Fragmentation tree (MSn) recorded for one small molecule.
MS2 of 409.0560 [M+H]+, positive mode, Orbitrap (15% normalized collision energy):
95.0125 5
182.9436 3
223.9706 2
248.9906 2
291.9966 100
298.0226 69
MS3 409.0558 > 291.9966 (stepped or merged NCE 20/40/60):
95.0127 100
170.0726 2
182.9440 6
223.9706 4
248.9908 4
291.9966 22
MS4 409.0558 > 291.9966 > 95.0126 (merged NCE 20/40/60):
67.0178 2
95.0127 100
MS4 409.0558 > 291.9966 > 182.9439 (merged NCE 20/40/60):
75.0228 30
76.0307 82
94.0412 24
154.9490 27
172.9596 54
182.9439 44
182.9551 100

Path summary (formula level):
C21H18BrN2O2+ -(C8H7N)-> C13H11BrNO2+ -(C8H8BrN)-> C5H3O2+
- Neutral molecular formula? C21H17BrN2O2
- Best-matching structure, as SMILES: O=C(NCC(c1ccc(Br)cc1)c1c[nH]c2ccccc12)c1ccco1
